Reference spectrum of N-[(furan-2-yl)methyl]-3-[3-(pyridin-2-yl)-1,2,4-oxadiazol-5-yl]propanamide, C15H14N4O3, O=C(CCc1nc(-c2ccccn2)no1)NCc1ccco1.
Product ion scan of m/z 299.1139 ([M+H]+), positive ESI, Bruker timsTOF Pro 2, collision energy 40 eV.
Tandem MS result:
strong (above 30% of base peak):
81.0333 [C5H5O+]
medium (5-30%):
120.0559 [C6H6N3+]
weak (below 5%):
78.0336 [C5H4N+], 174.0668 [C9H8N3O+]
